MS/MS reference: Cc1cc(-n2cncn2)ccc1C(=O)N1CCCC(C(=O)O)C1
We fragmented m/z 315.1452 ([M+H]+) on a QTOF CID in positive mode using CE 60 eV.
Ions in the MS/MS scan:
|peak_mz|intensity|ion|
|:---|:---|:---|
|77.0393|213|C6H5+|
|89.0392|848|C7H5+|
|104.0507|464|C7H6N+|
|131.0609|999||
|132.0561|218||
|158.0715|588|C9H8N3+|
|159.0668|562|C8H7N4+|
|186.0670|136|C10H8N3O+|
Collision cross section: 184.2
